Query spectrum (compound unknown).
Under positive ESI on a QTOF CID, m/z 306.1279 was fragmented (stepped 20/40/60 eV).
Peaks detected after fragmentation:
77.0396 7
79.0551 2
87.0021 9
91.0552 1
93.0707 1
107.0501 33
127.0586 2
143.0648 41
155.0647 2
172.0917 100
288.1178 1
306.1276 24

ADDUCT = [M+H]+
FORMULA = C15H19N3O2S
SMILES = n1nc(CNC(=O)Cc2cccc(O)c2)sc1C(C)(C)C
